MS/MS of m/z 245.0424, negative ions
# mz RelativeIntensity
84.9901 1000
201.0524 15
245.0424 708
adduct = [M-H]-
neutral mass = 246.0504
candidate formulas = C9H14N2O2S2 (0.0 ppm), C8H14Cl2F2N2 (-2.2 ppm), C11H9F3O3 (-2.9 ppm); 17 CHNOPSFCl formulas within 5 ppm
formula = C11H9F3O3
smiles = O=C(O)C1CC1c1ccc(OC(F)(F)F)cc1
instrument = Orbitrap ID-X
collision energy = NCE 20%
